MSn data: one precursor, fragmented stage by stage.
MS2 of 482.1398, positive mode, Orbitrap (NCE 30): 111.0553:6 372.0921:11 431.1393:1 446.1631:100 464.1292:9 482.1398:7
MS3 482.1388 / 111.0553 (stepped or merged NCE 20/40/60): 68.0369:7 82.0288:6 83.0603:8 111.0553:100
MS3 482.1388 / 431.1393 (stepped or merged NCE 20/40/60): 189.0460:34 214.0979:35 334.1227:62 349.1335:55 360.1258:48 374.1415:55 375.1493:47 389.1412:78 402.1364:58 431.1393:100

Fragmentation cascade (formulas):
C24H22ClFN5O3+, minus C19H15ClFN3O2 gives C5H7N2O+
C24H22ClFN5O3+, minus CH4Cl gives C23H18FN5O3+
Adduct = [M+H]+
Formula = C24H21ClFN5O3
Class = Diazines / Pyrimidines and pyrimidine derivatives
Smiles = COc1ccc(C(O)c2cc(-c3ncnc4cc(N5CCOCC5)ccc34)c(F)cc2Cl)nn1
Name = nedisertib
